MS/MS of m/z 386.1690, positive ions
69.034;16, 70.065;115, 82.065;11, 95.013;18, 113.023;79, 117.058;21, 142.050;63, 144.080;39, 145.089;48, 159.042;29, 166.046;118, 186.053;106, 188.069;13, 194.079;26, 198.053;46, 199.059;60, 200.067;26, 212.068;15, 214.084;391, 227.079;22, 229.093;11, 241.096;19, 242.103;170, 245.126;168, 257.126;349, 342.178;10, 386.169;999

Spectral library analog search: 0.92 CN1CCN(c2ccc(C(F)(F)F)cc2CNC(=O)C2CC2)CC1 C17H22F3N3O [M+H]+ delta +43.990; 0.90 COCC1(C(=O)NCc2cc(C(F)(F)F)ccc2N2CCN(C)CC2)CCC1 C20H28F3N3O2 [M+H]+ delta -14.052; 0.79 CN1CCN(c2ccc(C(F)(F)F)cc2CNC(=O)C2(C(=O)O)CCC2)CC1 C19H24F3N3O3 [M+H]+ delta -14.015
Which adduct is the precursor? [M+H]+
Neutral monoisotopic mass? 385.1613
Formulas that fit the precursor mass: C18H22F3N3O3 (+1.0 ppm), C16H33ClNO3PS (+2.6 ppm), C11H28ClN9S2 (+5.1 ppm), C18H28NO6P (-9.6 ppm); 86 CHNOPSFCl formulas within 10 ppm
What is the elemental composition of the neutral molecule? C18H22F3N3O3
Label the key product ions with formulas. 257.126 C13H16F3N2+; 245.126 C12H16F3N2+; 214.084 C11H11F3N+
IHD? 8
Structure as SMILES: CN1CCN(c2ccc(C(F)(F)F)cc2CNC(=O)C2(C(=O)O)CC2)CC1
Known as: 1-({[2-(4-methylpiperazin-1-yl)-5-(trifluoromethyl)phenyl]methyl}carbamoyl)cyclopropane-1-carboxylic acid
Which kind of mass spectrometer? Bruker timsTOF Pro 2
Energy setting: 20/40/60 eV combined
CCS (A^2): 185.4
